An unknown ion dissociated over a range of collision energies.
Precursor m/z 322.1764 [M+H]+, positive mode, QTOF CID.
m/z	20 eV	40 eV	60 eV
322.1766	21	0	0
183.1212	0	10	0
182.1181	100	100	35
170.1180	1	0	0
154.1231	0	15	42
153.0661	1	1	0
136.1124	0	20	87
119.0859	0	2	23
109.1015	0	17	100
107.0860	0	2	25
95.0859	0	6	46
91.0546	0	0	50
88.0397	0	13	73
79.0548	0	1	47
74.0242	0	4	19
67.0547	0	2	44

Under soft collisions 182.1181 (C10H16NO2+) leads; under hard collisions 109.1015 (C8H13+) leads.
formula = C16H23N3O4
smiles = Cc1cc(NC(=O)CCN2C(C(=O)O)CC3CCCCC32)no1
